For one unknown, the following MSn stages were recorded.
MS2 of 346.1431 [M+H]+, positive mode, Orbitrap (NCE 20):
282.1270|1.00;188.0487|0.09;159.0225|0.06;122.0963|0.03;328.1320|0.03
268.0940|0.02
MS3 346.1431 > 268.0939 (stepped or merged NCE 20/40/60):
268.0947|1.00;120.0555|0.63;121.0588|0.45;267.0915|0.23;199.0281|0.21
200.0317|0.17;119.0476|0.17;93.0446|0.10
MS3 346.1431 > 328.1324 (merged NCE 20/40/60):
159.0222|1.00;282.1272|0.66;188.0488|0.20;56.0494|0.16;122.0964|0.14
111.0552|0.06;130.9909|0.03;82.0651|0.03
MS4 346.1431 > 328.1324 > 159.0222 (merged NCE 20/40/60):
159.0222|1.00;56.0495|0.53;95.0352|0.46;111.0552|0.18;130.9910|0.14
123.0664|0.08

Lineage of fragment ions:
C14H24N3O5S+ -(H2O)-> C14H22N3O4S+ -(C9H15NO2)-> C5H7N2O2S+
Q: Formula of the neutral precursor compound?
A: C14H23N3O5S
Q: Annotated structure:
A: S(=O)(=O)(c1cnn(CC)c1)N1CCC(O)(C(C)(C)C(=O)O)CC1
